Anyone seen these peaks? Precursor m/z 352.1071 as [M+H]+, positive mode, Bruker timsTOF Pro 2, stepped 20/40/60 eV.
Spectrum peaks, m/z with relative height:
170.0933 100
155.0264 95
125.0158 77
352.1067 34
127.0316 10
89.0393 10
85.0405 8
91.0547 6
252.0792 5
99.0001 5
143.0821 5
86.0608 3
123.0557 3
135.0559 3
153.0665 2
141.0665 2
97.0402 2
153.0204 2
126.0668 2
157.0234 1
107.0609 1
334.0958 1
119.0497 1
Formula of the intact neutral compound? C16H18ClN3O4. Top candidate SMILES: COc1cccc(Cl)c1CC(=O)NC1COCC1Oc1cn[nH]c1.
